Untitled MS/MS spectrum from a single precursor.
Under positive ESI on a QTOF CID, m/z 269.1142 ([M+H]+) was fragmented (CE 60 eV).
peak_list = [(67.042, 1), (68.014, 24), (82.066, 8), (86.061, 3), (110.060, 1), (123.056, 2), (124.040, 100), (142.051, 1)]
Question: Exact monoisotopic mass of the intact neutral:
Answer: 268.1059
Question: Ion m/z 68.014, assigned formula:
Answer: C3H2NO+
Question: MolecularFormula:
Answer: C12H16N2O5
Question: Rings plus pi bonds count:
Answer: 6
Question: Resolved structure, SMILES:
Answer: CCc1ocnc1C(=O)N1CCOC(CC(=O)O)C1
